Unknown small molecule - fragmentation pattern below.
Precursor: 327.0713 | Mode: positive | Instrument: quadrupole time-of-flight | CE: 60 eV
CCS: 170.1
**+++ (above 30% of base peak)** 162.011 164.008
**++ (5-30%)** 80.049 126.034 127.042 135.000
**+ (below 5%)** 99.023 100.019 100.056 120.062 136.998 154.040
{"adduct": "[M+H]+", "formula": "C15H13ClF2N2O2", "groups": "amide; alcohol; benzene ring; pyridine; pyrrolidine; aryl chloride", "name": "[1-(7-chloroquinoline-2-carbonyl)-4,4-difluoropyrrolidin-2-yl]methanol", "smiles": "O=C(c1ccc2ccc(Cl)cc2n1)N1CC(F)(F)CC1CO"}
